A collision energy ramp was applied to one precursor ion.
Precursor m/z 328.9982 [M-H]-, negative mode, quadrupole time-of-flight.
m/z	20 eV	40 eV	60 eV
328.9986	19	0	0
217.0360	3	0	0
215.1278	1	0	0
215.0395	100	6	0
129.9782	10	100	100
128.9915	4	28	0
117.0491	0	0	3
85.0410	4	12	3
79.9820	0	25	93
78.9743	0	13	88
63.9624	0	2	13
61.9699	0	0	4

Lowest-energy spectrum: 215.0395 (C9H9ClFN2O-) on top. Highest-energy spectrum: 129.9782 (CH2F2NO2S-) on top.
Annotated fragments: 215.0395 C9H9ClFN2O-; 129.9782 CH2F2NO2S-; 128.9915 C6H3ClF-; 85.0410 C3H5N2O-; 79.9820 H2NO2S-; 63.9624 O2S-. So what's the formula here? C10H10ClF3N2O3S. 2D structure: O=C(NCCNS(=O)(=O)C(F)F)c1cccc(F)c1Cl.
